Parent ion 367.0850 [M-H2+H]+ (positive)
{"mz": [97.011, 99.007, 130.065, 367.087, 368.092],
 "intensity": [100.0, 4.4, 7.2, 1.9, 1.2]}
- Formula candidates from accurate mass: C13H23Cl2N4O2P (-0.5 ppm), C12H18ClF5N2O3 (+2.1 ppm), C18H16N4O3S (-2.5 ppm), C14H18F2O9 (+4.0 ppm), C18H14ClFN6 (-5.1 ppm); 143 CHNOPSFCl formulas within 10 ppm
- What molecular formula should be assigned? C18H16N4O3S
- Annotated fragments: 130.065 C9H8N+; 99.007 C4H3O3+; 97.011 C5H5S+
- Annotation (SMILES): O=C(O)C1Cc2ccccc2CN1C(=O)c1cn(Cc2cccs2)nn1
- Instrument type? Bruker timsTOF Pro 2
- Collision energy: stepped 20/40/60 eV
- CCS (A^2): 187.9
